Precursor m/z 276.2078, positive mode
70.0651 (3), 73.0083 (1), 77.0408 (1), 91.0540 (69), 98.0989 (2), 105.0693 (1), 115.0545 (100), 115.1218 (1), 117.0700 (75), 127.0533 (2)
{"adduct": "[M+H]+", "formula": "C16H25N3O", "smiles": "CC1CN(C(=O)CCC(N)c2ccccc2)CC(C)N1", "instrument": "Bruker timsTOF Pro 2", "collision_energy": "60 eV", "ccs": "171.4"}
